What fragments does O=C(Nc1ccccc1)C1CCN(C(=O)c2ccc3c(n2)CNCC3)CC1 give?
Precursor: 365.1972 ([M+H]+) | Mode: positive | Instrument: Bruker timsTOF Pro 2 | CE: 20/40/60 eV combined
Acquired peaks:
77.039 3 C6H5+
79.055 3 C6H7+
93.057 3 C6H7N+
106.065 9 C7H8N+
116.050 10 C8H6N+
133.076 100 C8H9N2+
144.081 9 C10H10N+
161.071 17 C9H9N2O+
190.098 4 C10H12N3O+
244.145 17 C14H18N3O+
272.140 16 C15H18N3O2+
365.198 81 C21H25N4O2+
CCS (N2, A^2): 187.2
